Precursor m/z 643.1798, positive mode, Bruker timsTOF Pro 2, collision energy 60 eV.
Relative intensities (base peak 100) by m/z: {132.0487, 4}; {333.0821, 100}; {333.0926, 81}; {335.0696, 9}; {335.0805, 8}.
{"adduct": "[2M+Na]+", "formula": "C15H16F2N2OS", "name": "N-[(2-tert-butyl-1,3-thiazol-4-yl)methyl]-2,6-difluorobenzamide", "smiles": "CC(C)(C)c1nc(CNC(=O)c2c(F)cccc2F)cs1"}
